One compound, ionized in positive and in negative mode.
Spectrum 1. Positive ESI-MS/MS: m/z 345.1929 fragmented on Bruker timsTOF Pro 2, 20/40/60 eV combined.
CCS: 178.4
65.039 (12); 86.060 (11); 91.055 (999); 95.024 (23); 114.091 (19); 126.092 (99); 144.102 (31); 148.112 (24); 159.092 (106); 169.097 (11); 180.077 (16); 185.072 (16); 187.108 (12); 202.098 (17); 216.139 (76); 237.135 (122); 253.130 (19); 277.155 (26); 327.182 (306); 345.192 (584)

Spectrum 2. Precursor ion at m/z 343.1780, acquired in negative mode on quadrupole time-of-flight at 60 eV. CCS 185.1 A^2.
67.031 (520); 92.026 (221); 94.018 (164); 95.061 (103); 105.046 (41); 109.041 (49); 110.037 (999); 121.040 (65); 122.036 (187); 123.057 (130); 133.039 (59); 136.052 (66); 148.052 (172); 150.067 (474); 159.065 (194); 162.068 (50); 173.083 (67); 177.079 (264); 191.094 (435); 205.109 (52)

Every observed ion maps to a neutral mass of 344.1856 from 345.1929 as [M+H]+; 344.1853 from 343.1780 as [M-H]-.
FORMULA	C18H24N4O3
FRAGMENTS	from the [M-H]- precursor, 191.094 C9H11N4O-; 177.079 C8H9N4O-; 150.067 C7H8N3O-; 110.037 C4H4N3O-; 67.031 C3H3N2-
SMILES	C(=O)(NCC1(CO)COCC(C)N1Cc1ccccc1)c1ncc[nH]1
